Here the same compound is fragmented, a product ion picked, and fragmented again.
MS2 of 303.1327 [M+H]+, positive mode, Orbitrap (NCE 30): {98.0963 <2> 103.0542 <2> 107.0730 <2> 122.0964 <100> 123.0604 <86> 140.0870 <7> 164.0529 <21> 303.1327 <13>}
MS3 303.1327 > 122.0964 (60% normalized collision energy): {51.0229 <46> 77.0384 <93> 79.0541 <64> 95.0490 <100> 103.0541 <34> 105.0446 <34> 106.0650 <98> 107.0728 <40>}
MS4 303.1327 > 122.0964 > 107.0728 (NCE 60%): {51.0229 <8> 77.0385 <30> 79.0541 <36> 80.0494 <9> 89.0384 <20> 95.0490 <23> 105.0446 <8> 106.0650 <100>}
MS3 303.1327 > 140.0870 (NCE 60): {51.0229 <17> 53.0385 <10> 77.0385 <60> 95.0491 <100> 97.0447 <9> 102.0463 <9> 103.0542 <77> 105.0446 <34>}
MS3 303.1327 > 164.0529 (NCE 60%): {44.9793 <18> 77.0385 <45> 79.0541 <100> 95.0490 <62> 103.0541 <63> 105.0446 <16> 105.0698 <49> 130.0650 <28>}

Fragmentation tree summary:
C17H20FN2S+ -(C9H8FNS)-> C8H12N+ -(CH3)-> C7H9N+
C17H20FN2S+ -(C9H9NS)-> C8H11FN+
C17H20FN2S+ -(C8H10FN)-> C9H10NS+
Best-fit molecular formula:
C17H19FN2S
Record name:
1-(2,5-dimethylphenyl)-3-[2-(4-fluorophenyl)ethyl]thiourea
Top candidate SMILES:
Fc1ccc(CCNC(=S)Nc2cc(C)ccc2C)cc1
